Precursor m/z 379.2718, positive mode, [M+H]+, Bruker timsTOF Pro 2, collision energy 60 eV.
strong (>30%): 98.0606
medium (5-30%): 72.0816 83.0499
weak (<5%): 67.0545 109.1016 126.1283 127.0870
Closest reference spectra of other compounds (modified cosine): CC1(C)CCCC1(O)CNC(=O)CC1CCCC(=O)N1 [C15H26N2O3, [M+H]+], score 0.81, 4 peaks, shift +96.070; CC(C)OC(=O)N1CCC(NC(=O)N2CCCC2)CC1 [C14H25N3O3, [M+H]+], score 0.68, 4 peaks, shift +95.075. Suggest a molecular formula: C20H34N4O3. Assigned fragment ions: 98.0606 C5H8NO+; 83.0499 C5H7O+; 72.0816 C4H10N+. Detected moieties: amide, urea, pyrrolidine. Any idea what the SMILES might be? O=C(CNC(=O)N1CCCC1)NCC1CCC(CNC(=O)C2CC2C)CC1.
